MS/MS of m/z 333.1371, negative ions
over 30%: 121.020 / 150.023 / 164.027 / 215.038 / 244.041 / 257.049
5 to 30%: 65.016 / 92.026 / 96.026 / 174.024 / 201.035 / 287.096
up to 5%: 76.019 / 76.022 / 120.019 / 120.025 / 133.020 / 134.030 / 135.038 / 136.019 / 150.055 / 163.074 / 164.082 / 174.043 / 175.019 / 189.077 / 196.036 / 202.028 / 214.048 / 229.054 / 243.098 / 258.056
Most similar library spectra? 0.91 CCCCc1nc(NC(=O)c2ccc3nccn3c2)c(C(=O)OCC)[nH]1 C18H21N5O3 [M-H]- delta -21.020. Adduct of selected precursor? [M-H]-. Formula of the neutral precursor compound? C16H19FN4O3. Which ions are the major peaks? 257.049 C12H6FN4O2-; 215.038 C10H4FN4O-; 121.020 C6H2FN2-. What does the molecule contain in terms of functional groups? ester; amide; pyridine; imidazole; aryl fluoride. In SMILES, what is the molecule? CCCCc1nc(NC(=O)c2cncc(F)c2)c(C(=O)OCC)[nH]1. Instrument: Bruker timsTOF Pro 2. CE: 60 eV. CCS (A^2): 184.5.
